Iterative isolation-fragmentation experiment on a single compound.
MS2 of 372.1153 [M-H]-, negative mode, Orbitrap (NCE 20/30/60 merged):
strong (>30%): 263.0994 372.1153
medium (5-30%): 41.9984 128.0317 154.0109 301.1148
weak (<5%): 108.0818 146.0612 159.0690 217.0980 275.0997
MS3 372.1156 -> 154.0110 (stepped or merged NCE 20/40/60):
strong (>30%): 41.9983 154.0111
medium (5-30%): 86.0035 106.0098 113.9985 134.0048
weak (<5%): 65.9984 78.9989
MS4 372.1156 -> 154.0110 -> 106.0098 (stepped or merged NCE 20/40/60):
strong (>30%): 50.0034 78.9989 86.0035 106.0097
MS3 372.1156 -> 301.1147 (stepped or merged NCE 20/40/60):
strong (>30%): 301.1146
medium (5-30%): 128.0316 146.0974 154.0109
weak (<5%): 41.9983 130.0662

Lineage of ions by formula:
C19H16F2N3O3- -(C12H14N2O2)-> C7H2F2NO- -(CHFO)-> C6HFN-
Formula	C19H17F2N3O3
Smiles	C#CCNC(=O)C(=O)c1c(C)c(C(=O)Nc2ccc(F)c(F)c2)n(C)c1C
Name	GLP-26
